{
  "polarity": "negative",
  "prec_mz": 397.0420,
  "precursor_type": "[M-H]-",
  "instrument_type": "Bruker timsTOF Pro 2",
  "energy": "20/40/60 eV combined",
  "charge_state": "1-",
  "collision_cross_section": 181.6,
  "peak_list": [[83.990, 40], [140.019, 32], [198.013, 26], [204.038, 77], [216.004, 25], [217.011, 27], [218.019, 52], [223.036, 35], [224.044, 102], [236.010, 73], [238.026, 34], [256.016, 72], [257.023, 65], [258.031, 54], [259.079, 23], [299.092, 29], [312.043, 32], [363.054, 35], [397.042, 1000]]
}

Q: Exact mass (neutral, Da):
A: 398.0494
Q: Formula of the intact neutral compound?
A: C13H14F4N4O2S2
Q: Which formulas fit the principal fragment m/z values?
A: 258.031 C10H7F3N3S-; 256.016 C10H5F3N3S-; 238.026 C10H6F2N3S-; 236.010 C10H4F2N3S-; 140.019 C3H7FNO2S-
Q: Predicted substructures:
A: sulfonamide; pyridine; thiazole; trifluoromethyl
Q: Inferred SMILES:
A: O=S(=O)(NCCCF)c1cnc(NCc2nccs2)c(C(F)(F)F)c1
